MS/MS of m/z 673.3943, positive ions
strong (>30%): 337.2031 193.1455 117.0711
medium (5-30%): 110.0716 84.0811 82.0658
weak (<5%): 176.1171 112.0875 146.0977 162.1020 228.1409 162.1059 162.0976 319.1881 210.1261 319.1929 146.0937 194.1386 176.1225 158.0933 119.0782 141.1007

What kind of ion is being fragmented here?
[2M+H]+
Give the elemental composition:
C20H24N4O
Q: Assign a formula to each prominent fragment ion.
337.2031 C20H25N4O+, 193.1455 C10H17N4+, 117.0711 C9H9+, 110.0716 C5H8N3+, 84.0811 C5H10N+
Name:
N-[1-(2,3-dihydro-1H-indene-1-carbonyl)piperidin-4-yl]-6-methylpyridazin-3-amine
Structure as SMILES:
c12ccccc1CCC2C(=O)N1CCC(Nc2ccc(C)nn2)CC1
Which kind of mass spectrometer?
Bruker timsTOF Pro 2
Which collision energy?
60 eV
CCS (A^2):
251.6
